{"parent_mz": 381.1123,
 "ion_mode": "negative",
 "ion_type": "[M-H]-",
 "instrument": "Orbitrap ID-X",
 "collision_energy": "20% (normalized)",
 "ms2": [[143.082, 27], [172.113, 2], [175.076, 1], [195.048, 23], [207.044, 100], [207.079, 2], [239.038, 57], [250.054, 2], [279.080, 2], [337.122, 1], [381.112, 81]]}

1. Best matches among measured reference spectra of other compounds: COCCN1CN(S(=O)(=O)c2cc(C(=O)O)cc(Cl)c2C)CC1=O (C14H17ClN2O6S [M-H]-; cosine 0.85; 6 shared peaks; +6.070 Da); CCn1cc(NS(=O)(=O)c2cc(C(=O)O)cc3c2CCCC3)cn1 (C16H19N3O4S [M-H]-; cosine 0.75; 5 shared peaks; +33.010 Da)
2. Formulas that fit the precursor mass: C17H22N2O6S (-0.7 ppm), C23H20F2OS (-1.9 ppm), C10H25ClF2N6OS2 (+2.1 ppm); 74 CHNOPSFCl formulas within 5 ppm
3. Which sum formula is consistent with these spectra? C17H22N2O6S
4. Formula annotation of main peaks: 239.038 C11H11O4S-, 207.044 C6H11N2O4S-, 195.048 C10H11O2S-, 143.082 C6H11N2O2-
5. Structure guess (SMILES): COCCN1CN(S(=O)(=O)c2cc(C(=O)O)cc3c2CCCC3)CC1=O
